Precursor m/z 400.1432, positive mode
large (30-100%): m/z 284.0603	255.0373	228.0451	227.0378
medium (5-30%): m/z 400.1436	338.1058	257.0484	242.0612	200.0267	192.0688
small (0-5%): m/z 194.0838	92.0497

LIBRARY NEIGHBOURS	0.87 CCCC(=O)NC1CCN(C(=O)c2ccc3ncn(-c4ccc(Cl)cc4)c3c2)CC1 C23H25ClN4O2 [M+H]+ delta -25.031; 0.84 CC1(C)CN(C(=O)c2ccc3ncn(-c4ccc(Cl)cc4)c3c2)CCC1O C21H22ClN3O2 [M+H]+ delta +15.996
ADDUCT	[M+H]+
FORMULA	C21H22ClN3O3
FRAGMENTS	338.1058 C19H17ClN3O+; 284.0603 C15H11ClN3O+; 257.0484 C14H10ClN2O+; 227.0378 C13H8ClN2+; 194.0838 C13H10N2+; 192.0688 C13H8N2+; 92.0497 C6H6N+
SMILES	O=C(c1ccc2ncn(-c3ccc(Cl)cc3)c2c1)N1CCC(OCCO)CC1
INSTRUMENT	Bruker timsTOF Pro 2
COLLISION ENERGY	60 eV
CCS	203.1
